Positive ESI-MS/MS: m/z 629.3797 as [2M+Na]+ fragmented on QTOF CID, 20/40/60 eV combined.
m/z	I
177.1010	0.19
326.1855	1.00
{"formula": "C17H25N3O2", "smiles": "CC(C)Cc1c[nH]c(C(=O)N2CCCC2C(=O)NC2CC2)c1"}
